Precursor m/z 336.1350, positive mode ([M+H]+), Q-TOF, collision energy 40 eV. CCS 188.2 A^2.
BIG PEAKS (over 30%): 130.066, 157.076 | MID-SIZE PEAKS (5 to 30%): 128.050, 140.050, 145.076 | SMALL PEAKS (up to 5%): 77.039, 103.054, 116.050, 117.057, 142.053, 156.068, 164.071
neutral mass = 335.1270
precursor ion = C19H18N3O3+
formula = C19H17N3O3
groups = ester, amide, methoxy, benzene ring, pyrazole
smiles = COC(=O)c1ccc(NC(=O)Cn2cc(-c3ccccc3)cn2)cc1
